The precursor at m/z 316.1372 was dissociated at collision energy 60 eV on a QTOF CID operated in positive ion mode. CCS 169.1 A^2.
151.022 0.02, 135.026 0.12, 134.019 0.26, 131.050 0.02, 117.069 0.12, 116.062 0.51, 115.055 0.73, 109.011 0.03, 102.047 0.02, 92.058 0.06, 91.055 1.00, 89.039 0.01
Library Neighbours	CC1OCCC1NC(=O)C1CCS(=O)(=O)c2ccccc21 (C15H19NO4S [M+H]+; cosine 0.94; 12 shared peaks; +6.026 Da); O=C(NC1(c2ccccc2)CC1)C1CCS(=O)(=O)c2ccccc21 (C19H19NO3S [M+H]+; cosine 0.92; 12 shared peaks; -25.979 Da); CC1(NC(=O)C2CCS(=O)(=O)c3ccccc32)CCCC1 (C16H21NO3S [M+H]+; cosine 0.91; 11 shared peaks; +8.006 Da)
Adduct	[M+H]+
Formula	C18H21NO2S
Fragments	134.019 C8H6S+; 116.062 C9H8+; 115.055 C9H7+; 91.055 C7H7+
Diagnostic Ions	91.055 = benzyl/tropylium
Smiles	O=S1(=O)CCC(NCCCc2ccccc2)c2ccccc21
